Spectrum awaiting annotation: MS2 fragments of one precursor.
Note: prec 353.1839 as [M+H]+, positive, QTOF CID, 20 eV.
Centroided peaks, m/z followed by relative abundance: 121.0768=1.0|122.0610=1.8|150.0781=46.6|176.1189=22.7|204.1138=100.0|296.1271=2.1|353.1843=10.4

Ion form [M+H]+; neutral M computed as 353.1839 - 1.0073 = 352.1766.
formula_candidates=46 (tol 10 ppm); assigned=C17H20N8O; error=+1.7 ppm; rdbe=12
Which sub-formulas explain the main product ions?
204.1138 C11H14N3O+, loss of C6H7N5
176.1189 C10H14N3+, loss of C7H7N5O
150.0781 C6H8N5+, loss of C11H13N3O
So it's Cn1nccc1C1C(Nc2ncnc3c2cnn3C)CC(=O)N1C1CC1, which fits C17H20N8O.
